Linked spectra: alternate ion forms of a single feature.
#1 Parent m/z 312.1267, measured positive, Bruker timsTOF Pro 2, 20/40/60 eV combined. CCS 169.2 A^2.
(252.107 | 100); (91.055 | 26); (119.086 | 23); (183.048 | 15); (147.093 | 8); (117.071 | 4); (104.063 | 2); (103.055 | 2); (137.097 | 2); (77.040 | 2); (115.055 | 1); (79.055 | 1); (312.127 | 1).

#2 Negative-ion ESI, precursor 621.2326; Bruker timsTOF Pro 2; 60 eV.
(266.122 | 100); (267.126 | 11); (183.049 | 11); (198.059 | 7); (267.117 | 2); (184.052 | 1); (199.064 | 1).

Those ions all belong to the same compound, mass 311.1194 from 312.1267 as [M+H]+, 311.1199 from 621.2326 as [2M-H]-.
Best-fit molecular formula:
C15H21NO4S
Identify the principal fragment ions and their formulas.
from the [M+H]+ precursor, 252.107 C13H18NO2S+; 183.048 C9H11O2S+; 119.086 C9H11+; 117.071 C9H9+; 91.055 C7H7+
Structure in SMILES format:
C1CC(CC(=O)O)N(S(=O)(=O)c2ccc(C(C)C)cc2)C1
